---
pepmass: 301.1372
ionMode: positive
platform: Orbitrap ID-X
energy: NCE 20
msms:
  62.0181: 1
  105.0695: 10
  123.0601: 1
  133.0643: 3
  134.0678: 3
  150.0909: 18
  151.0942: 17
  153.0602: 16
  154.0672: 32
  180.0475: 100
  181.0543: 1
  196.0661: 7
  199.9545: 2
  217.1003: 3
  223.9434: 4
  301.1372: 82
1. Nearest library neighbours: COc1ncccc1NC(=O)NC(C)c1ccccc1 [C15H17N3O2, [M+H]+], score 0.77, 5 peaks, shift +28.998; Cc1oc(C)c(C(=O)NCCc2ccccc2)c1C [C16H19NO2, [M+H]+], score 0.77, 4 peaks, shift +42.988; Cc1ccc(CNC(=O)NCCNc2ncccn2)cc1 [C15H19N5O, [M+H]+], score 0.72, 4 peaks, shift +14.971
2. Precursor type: [M+H]+
3. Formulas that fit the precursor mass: C11H19F3N2O4 (+0.8 ppm), C17H20N2OS (+1.0 ppm), C14H21FN2O2S (-2.8 ppm), C12H15F3N6 (-3.7 ppm); 16 CHNOPSFCl formulas within 5 ppm
4. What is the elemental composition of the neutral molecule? C17H20N2OS
5. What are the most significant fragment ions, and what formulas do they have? 180.0475 C9H10NOS+; 153.0602 C8H11NS+; 150.0909 C9H12NO+
6. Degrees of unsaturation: 9
7. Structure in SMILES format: Cc1ccc(CNC(=O)c2cc3c(s2)N(C)CCC3)cc1
8. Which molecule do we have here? 7-METHYL-N-[(4-METHYLPHENYL)METHYL]-4H,5H,6H,7H-THIENO[2,3-B]PYRIDINE-2-CARBOXAMIDE
